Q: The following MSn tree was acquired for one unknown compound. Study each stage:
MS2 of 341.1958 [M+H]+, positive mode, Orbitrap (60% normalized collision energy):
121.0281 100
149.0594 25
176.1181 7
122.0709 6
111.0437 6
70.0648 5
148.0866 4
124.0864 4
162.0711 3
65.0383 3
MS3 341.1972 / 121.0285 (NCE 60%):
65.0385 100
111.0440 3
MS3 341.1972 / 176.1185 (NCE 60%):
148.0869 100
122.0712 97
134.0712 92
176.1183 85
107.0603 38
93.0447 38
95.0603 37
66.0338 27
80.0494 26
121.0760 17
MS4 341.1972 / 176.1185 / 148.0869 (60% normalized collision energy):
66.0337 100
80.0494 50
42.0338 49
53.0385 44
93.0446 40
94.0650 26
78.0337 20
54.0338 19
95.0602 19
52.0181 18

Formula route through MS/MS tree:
C19H25N4O2+, minus C12H20N4 gives C7H5O2+
C19H25N4O2+, minus C9H11NO2 gives C10H14N3+, minus C2H4 gives C8H10N3+
Based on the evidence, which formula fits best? C19H24N4O2. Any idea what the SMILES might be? CCOc1ccc(C(=O)NC2CCCN(c3ccc(C)nn3)C2)cc1.
